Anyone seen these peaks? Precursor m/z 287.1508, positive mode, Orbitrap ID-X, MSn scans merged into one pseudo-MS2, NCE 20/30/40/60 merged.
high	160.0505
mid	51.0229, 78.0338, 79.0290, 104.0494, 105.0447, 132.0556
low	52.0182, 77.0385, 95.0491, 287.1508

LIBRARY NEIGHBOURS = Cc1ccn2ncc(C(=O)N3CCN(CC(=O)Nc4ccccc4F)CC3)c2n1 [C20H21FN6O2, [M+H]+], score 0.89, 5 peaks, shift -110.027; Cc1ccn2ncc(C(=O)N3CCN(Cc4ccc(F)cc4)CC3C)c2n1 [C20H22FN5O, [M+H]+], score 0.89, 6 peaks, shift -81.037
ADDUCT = [M+H]+
NEUTRAL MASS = 286.1430
CANDIDATE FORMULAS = C7H20ClFN8O (+0.9 ppm), C9H24Cl2N6 (-1.5 ppm), C15H18N4O2 (+1.9 ppm); 12 CHNOPSFCl formulas within 5 ppm
FORMULA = C15H18N4O2
FRAGMENTS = 160.0505 C8H6N3O+; 132.0556 C7H6N3+; 104.0494 C7H6N+
SMILES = CC1(C)OCC2CC21NC(=O)c1cnn2ccc(N)cc12
NAME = 5-amino-N-{2,2-dimethyl-3-oxabicyclo[3.1.0]hexan-1-yl}pyrazolo[1,5-a]pyridine-3-carboxamide
